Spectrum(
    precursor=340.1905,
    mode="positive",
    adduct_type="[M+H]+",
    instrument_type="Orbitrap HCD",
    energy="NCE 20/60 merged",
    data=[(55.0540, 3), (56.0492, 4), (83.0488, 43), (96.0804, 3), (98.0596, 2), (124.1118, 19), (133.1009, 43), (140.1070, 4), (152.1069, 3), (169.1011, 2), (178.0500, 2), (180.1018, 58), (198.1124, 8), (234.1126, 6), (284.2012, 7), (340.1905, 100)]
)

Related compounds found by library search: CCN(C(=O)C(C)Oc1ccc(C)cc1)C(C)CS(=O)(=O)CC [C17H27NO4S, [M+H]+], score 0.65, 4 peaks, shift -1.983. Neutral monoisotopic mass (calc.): 339.1834. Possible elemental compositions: C21H25NO3 (-0.6 ppm), C16H26ClN5O (+1.9 ppm), C15H31Cl2N3O (-3.5 ppm), C14H22FN7O2 (+3.9 ppm), C18H26FNO4 (-4.0 ppm); 16 CHNOPSFCl formulas within 5 ppm. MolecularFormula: C21H25NO3. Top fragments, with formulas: 284.2012 C19H26NO+; 180.1018 C10H14NO2+; 152.1069 C9H14NO+; 83.0488 C5H7O+; 55.0540 C4H7+. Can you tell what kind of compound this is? Organoheterocyclic compounds > Quinolines and derivatives > Phenylquinolines. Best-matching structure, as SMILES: C1(C)(C)CC(=O)c2c(O)c(-c3c(C)cc(C)cc3C)c(=O)n(C)c2C1.
